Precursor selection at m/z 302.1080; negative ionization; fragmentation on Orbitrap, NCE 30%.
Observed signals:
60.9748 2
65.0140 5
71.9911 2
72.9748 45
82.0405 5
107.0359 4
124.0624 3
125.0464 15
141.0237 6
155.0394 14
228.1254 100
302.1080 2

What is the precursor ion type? [M-H]-. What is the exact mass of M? 303.1154. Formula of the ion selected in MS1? C14H16N5OS-. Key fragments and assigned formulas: 155.0394 C5H7N4S-; 141.0237 C4H5N4S-; 72.9748 C2HOS-. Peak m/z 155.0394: C5H7N4S-. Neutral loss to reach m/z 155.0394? C9H9NO. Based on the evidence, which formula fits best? C14H17N5OS. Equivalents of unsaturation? 9. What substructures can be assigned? amide; thioether; benzene ring; pyrimidine. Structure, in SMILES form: CC(NC(=O)CSc1nc(N)cc(N)n1)c1ccccc1.
